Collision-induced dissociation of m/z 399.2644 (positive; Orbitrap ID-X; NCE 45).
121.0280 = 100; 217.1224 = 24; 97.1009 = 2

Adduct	[M+H]+
Neutral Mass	398.2569
Candidate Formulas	C24H34N2O3 (+0.5 ppm), C18H40Cl2N4O (-2.0 ppm), C21H35FN2O4 (-2.4 ppm); 22 CHNOPSFCl formulas within 5 ppm
Formula	C24H34N2O3
Precursor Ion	C24H35N2O3+
Groups	amide, secondary amine, benzene ring, piperidine, pyrrolidine
Smiles	O=C(c1ccc(OCC2CCCCC2)cc1)N1CC2(CCNCC2)C2COCC21
